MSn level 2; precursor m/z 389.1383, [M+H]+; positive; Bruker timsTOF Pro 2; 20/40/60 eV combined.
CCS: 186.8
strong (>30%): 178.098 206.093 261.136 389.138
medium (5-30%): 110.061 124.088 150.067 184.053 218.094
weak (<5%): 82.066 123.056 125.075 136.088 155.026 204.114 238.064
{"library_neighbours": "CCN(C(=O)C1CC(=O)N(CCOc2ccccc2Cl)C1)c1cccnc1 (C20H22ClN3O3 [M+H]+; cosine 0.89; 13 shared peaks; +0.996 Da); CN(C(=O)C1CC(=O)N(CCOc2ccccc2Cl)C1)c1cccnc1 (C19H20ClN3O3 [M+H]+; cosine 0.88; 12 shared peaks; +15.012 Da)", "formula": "C19H21ClN4O3", "fragments": "206.093 C10H12N3O2+, 184.053 C9H11ClNO+, 124.088 C6H10N3+, 110.061 C6H8NO+", "rdbe": "11", "smiles": "c1nc(CC)ncc1NC(=O)C1CC(=O)N(CCOc2ccccc2Cl)C1"}
